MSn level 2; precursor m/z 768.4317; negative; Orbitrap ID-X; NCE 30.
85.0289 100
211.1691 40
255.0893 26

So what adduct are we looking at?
[M-H]-
Provide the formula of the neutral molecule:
C43H63NO11
Which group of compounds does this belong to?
Phenylpropanoids and polyketides > Macrolides and analogues > Milbemycins
Candidate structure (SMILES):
COC1CC(OC2C(C)=CCC3CC(CC4(CCC(C)C(C5CCCCC5)O4)O3)OC(=O)C3C=C(C)C(=NO)C4OCC(=CC=CC2C)C34O)OC(C)C1O
Compound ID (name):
selamectin
